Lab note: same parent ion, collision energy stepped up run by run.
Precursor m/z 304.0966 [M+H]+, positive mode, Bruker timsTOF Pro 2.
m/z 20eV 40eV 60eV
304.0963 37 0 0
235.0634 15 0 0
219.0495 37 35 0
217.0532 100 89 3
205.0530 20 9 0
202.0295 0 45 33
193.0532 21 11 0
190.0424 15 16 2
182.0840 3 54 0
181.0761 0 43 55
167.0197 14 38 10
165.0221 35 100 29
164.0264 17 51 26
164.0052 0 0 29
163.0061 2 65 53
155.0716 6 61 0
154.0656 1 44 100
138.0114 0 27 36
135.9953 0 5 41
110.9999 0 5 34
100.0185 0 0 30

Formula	C14H14ClN5O
Smiles	C1(O)(Cn2ccnn2)CCN(c2ccc(Cl)cc2C#N)C1
Name	5-chloro-2-{3-hydroxy-3-[(1H-1,2,3-triazol-1-yl)methyl]pyrrolidin-1-yl}benzonitrile
